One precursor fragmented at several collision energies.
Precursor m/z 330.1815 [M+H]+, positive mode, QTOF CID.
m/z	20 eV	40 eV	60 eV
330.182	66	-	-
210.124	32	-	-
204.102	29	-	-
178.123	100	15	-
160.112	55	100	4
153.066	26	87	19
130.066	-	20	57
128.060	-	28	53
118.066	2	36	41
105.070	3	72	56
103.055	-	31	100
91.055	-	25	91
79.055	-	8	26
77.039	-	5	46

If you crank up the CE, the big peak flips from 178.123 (C11H16NO+) to 103.055 (C8H7+).
Main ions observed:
210.124 C10H16N3O2+; 204.102 C12H14NO2+; 178.123 C11H16NO+; 160.112 C11H14N+; 153.066 C7H9N2O2+; 130.066 C9H8N+; 118.066 C8H8N+; 105.070 C8H9+
Molecular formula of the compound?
C18H23N3O3
Deduced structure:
CC1CN(C(=O)Nc2cc(C(C)C)on2)CC(c2ccccc2)O1
